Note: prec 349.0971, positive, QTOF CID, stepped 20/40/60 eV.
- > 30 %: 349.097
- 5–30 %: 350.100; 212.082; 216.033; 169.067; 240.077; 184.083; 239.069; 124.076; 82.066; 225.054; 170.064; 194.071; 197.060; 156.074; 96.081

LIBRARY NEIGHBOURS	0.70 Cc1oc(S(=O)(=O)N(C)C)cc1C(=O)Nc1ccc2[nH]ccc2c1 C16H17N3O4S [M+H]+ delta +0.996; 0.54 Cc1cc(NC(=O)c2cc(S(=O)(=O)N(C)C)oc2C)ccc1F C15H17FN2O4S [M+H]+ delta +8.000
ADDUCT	[M+H]+
NEUTRAL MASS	348.0892
FORMULA	C15H16N4O4S
FRAGMENTS	240.077 C13H10N3O2+, 216.033 C8H10NO4S+, 212.082 C12H10N3O+, 194.071 C12H8N3+, 82.066 C5H8N+
RDBE	10
SMILES	Cc1oc(S(=O)(=O)N(C)C)cc1C(=O)Nc1ccc2c[nH]nc2c1
NAME	5-(dimethylsulfamoyl)-N-(2H-indazol-6-yl)-2-methylfuran-3-carboxamide
